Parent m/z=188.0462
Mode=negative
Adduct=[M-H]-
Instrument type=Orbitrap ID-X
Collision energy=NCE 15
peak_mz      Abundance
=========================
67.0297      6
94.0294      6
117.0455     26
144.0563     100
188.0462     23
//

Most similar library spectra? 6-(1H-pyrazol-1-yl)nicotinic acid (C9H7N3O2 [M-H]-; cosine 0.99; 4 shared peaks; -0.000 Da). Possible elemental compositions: C6H11ClF3N (+1.4 ppm), C9H7N3O2 (-1.9 ppm). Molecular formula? C9H7N3O2. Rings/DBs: 8. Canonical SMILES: O=C(O)c1ccnc(-n2cccn2)c1.
